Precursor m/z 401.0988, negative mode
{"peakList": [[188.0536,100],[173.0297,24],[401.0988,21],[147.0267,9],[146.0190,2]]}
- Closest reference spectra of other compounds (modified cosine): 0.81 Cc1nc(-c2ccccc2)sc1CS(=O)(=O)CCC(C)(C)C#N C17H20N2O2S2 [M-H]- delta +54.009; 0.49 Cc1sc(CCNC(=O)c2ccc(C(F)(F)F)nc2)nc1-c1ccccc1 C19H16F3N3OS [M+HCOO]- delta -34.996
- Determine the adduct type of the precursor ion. [M-H]-
- What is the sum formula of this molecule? C20H22N2O3S2
- Note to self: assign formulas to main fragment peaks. 188.0536 C11H10NS-
- Resolved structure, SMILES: COc1ccc(S(=O)(=O)NCCc2sc(-c3ccccc3)nc2C)cc1C
- Instrument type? Orbitrap ID-X
- Energy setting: stepped or merged NCE 20/30/60
